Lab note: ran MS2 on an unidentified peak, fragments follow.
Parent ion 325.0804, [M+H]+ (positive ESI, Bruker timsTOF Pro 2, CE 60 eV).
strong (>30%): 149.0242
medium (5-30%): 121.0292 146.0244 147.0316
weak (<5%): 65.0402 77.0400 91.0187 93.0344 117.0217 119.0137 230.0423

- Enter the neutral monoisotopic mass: 324.0722
- Precursor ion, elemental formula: C15H12F3N2O3+
- Major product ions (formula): 149.0242 C8H5O3+; 147.0316 C8H5NO2+
- Fragment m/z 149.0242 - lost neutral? C7H7F3N2
- Elemental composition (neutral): C15H11F3N2O3
- Report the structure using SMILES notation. c12cccc(C(=O)N(CC(F)(F)F)c3ccccn3)c1OCO2
